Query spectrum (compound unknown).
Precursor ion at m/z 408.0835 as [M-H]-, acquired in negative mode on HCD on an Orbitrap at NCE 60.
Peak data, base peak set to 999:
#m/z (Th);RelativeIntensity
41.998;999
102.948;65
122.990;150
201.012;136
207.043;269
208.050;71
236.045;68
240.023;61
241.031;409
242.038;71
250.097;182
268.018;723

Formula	C21H19N3O2S2
Groups	amide, lactam, benzene ring, pyridine, thiophene
Smiles	c1cnc2c(c1)C(=O)N(C(C)C)c1ccc(NC(=O)Cc3ccsc3)cc1S2
